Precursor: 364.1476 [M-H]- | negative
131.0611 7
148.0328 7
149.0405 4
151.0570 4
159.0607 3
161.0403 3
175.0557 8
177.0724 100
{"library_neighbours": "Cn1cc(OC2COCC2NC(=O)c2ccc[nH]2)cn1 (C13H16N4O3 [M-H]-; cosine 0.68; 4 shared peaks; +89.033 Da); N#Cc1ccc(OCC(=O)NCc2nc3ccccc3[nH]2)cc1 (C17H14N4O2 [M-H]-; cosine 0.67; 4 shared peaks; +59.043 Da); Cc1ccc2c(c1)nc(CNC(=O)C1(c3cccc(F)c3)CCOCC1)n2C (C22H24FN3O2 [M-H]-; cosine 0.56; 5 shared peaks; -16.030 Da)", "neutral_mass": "365.1540", "formula": "C21H20FN3O2", "precursor_ion": "C21H19FN3O2-", "fragments": "177.0724 C11H10FO-, 149.0405 C9H6FO-, 131.0611 C8H7N2-", "groups": "amide; benzene ring; imidazole; aryl fluoride", "smiles": "C(=O)(NCc1nc2ccccc2n1C)C1CC12CCOc1ccc(F)cc12", "instrument": "Bruker timsTOF Pro 2", "collision_energy": "40 eV", "ccs": "191.2"}
